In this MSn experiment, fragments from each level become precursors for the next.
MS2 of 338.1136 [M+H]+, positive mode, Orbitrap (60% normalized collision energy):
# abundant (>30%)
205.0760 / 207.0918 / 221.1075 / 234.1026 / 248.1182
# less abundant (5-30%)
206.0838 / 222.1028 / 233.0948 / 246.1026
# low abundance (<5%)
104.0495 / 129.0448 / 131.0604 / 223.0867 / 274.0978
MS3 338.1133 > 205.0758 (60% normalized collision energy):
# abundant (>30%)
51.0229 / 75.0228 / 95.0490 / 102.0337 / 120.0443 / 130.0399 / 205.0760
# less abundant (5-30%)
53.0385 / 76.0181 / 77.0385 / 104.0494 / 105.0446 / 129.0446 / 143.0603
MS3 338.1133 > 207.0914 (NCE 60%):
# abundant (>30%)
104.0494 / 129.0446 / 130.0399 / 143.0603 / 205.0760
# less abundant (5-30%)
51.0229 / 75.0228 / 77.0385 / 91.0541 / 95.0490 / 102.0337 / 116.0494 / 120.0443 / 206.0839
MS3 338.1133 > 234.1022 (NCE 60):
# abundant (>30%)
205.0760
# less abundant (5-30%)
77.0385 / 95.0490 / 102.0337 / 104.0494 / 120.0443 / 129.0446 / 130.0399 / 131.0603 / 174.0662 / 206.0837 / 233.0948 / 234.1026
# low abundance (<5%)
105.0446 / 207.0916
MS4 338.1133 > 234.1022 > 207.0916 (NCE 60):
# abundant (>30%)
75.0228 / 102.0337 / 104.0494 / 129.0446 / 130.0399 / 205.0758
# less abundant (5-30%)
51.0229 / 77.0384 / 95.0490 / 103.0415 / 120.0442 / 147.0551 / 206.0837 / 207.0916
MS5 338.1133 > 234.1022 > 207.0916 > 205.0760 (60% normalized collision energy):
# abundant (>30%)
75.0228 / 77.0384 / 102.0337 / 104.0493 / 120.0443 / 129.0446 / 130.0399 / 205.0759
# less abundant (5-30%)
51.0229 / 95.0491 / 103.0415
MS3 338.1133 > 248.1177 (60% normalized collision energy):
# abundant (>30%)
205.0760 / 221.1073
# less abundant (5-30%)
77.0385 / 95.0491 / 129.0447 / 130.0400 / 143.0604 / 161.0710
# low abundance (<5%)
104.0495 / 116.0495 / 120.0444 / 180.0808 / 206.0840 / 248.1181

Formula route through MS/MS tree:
C18H16N3O4+ -(C4H7NO4)-> C14H9N2+
C18H16N3O4+ -(C4H5NO4)-> C14H11N2+
C18H16N3O4+ -(C3H4O4)-> C15H12N3+ -(CHN)-> C14H11N2+ -(H2)-> C14H9N2+
C18H16N3O4+ -(C2H2O4)-> C16H14N3+
{"formula": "C18H15N3O4", "smiles": "O=C(O)CC(Nc1nc(-c2ccccc2)nc2ccccc12)C(=O)O"}
